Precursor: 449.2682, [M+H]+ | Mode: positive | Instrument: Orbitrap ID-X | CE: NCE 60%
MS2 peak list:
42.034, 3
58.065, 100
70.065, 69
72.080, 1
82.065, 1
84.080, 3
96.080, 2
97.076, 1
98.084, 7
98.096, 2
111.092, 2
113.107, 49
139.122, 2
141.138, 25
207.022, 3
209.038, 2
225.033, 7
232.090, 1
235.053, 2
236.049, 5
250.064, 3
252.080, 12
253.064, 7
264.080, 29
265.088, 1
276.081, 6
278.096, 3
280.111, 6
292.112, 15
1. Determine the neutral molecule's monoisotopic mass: 448.2620
2. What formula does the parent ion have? C22H37N6O2S+
3. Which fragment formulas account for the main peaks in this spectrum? 264.080 C12H14N3O2S+, 141.138 C8H17N2+, 113.107 C6H13N2+, 70.065 C4H8N+, 58.065 C3H8N+
4. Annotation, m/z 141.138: C8H17N2+
5. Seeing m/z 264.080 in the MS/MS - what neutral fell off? C10H23N3
6. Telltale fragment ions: 58.065 = dimethyliminium
7. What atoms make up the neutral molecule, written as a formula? C22H36N6O2S
8. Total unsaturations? 8
9. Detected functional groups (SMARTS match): ester; tertiary amine; aniline nitrogen; piperazine; thiophene; pyrimidine
10. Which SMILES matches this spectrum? CCOC(=O)c1sc2nc(CN(C)C)nc(N(C)CCCN3CCN(C)CC3)c2c1C
